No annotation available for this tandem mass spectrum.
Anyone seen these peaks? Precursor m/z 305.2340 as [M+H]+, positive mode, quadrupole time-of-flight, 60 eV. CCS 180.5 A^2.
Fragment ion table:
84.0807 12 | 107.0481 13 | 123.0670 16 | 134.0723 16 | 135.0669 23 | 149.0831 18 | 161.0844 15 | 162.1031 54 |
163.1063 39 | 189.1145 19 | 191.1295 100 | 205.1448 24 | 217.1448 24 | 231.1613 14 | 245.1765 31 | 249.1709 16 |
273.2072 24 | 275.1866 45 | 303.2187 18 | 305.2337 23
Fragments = 275.1866 C15H23N4O+, 273.2072 C16H25N4+, 245.1765 C14H21N4+, 217.1448 C12H17N4+, 205.1448 C11H17N4+, 191.1295 C10H15N4+, 162.1031 C9H12N3+, 135.0669 C6H7N4+
Formula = C17H28N4O
Groups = alcohol, aniline nitrogen, piperidine, pyrimidine
Smiles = CC(CO)C1CCN(c2ccnc(N3CCCCC3)n2)CC1
